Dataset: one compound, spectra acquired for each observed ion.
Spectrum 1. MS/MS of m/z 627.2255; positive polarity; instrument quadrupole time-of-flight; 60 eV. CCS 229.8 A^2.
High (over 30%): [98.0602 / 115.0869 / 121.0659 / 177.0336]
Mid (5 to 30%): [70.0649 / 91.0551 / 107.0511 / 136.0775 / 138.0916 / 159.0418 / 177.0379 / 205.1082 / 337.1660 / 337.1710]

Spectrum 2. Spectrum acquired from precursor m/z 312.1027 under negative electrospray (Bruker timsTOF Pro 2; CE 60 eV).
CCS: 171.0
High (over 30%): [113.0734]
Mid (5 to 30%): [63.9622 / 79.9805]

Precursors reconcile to 313.1091 from 627.2255 as [2M+H]+; 313.1100 from 312.1027 as [M-H]-.
{"formula": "C13H19N3O4S", "fragments": "from the [2M+H]+ precursor, 138.0916 C8H12NO+, 121.0659 C8H9O+, 115.0869 C5H11N2O+, 98.0602 C5H8NO+, 70.0649 C4H8N+", "smiles": "N(CC1CCC(=O)N1)S(=O)(=O)N1CCCC1c1ccco1", "name": "2-(furan-2-yl)-N-[(5-oxopyrrolidin-2-yl)methyl]pyrrolidine-1-sulfonamide"}
